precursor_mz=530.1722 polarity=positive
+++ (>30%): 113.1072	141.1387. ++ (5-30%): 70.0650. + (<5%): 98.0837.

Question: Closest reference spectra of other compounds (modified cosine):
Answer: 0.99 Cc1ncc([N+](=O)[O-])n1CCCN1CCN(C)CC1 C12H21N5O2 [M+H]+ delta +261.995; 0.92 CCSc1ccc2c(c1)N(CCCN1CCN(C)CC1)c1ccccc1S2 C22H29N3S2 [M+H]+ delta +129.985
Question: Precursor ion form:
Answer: [M+H]+
Question: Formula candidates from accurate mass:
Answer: C26H29Cl2N5O3 (+0.3 ppm), C24H25ClFN7O4 (+1.6 ppm), C24H33ClFN3O3S2 (+2.5 ppm), C17H28FN5O13 (-3.5 ppm), C21H31ClF3N3O5S (+4.6 ppm); 229 CHNOPSFCl formulas within 5 ppm
Question: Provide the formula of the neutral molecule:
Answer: C26H29Cl2N5O3
Question: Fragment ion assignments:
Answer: 141.1387 C8H17N2+, 113.1072 C6H13N2+, 70.0650 C4H8N+
Question: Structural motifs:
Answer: methoxy; tertiary amine; aniline nitrogen; nitrile; benzene ring; pyridine; piperazine
Question: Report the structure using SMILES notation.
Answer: COc1cc(Nc2c(C#N)cnc3cc(OCCCN4CCN(C)CC4)c(OC)cc23)c(Cl)cc1Cl
Question: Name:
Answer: Bosutinib
Question: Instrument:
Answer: Orbitrap ID-X
Question: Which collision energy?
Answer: NCE 20/30/60 merged
